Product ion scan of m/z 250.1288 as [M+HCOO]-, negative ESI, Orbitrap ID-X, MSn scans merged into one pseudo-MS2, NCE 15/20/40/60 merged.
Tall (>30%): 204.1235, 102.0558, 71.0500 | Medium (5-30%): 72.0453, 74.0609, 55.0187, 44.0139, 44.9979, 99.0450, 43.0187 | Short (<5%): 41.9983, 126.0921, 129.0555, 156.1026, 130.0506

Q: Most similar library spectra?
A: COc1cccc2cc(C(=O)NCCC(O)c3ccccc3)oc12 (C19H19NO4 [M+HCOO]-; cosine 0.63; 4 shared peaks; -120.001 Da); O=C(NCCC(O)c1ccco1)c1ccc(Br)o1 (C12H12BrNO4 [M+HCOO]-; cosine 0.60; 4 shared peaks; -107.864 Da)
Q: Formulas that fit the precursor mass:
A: C10H20FNS (+2.7 ppm), C9H19NO4 (-4.0 ppm)
Q: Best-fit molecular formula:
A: C9H19NO4
Q: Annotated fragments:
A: 204.1235 C9H18NO4-; 102.0558 C4H8NO2-; 71.0500 C4H7O-
Q: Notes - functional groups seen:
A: amide; alcohol
Q: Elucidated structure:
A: C(CO)CNC(=O)C(O)C(C)(C)CO
